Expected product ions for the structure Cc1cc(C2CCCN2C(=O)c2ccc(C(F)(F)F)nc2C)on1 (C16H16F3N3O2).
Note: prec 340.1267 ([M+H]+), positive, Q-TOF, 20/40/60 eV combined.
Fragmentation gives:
340.1277|100
320.1206|11
190.0470|10
188.0323|81
168.0261|10
160.0375|70
142.0466|5
140.0313|28
136.0761|10
120.0246|4
113.0201|6
110.0403|8
CCS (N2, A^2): 169.6
